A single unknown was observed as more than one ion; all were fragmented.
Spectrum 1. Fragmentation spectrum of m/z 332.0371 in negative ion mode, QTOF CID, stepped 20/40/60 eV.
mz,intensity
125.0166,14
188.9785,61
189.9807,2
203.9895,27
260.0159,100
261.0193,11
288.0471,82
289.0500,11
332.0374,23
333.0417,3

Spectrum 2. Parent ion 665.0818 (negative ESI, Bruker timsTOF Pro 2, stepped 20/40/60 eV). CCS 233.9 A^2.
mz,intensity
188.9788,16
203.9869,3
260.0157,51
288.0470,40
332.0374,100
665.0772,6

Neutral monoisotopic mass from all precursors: 333.0444 from 332.0371 as [M-H]-; 333.0445 from 665.0818 as [2M-H]-.
Q: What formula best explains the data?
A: C13H16ClNO5S
Q: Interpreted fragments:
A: from the [2M-H]- precursor, 332.0374 C13H15ClNO5S-, 288.0470 C12H15ClNO3S-, 260.0157 C10H11ClNO3S-
Q: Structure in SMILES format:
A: Cc1c(Cl)cc(S(=O)(=O)N2CCC(O)C2C)cc1C(=O)O
